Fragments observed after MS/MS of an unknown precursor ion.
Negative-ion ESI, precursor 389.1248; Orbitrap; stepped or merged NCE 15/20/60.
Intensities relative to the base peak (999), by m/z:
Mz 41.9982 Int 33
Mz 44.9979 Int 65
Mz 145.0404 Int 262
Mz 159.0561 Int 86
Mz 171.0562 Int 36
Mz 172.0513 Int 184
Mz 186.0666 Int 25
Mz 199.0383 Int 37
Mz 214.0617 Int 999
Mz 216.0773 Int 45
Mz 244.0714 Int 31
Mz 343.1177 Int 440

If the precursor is [M+HCOO]-, then M = 389.1248 - 44.9982 = 344.1266 Da.
Elemental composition C20H16N4O2 (-2.1 ppm, RDBE 15), picked from 39 formulas within 5 ppm.
Formulas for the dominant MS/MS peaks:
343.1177 C20H15N4O2-, loss of formic acid from the adduct (CH2O2)
216.0773 C11H10N3O2-, loss of C10H7NO2
214.0617 C11H8N3O2-, loss of C10H9NO2
199.0383 C10H5N3O2-, loss of C11H12NO2
172.0513 C9H6N3O-, loss of C12H11NO3
171.0562 C10H7N2O-, loss of C11H10N2O3
159.0561 C9H7N2O-, loss of C12H10N2O3
145.0404 C8H5N2O-, loss of C13H12N2O3
41.9982 CNO-, loss of C20H17N3O3; cyanate
Substructures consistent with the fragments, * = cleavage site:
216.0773 *C1C(=O)NCc2nc3ccccc3c(=O)n21
214.0617 *C1C(=O)NCc2nc3ccccc3c(=O)n21
199.0383 *C(=O)NCc1nc2ccccc2c(=O)n1*
172.0513 *NCc1nc2ccccc2c(=O)n1*
Final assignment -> Glyantrypine, C20H16N4O2, O=C1NCc2nc3ccccc3c(=O)n2C1Cc1c[nH]c2ccccc12
Identify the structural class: Benzodiazines
Found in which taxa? Aspergillus clavatus
